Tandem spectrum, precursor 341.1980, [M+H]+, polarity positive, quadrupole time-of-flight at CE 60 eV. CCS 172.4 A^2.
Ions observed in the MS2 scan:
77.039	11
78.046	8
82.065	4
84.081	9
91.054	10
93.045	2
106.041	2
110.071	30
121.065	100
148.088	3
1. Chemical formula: C19H24N4O2
2. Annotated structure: COc1ccc(CC(=O)N2CCC(Nc3ccc(C)nn3)CC2)cc1
3. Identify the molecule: 2-(4-methoxyphenyl)-1-{4-[(6-methylpyridazin-3-yl)amino]piperidin-1-yl}ethan-1-one
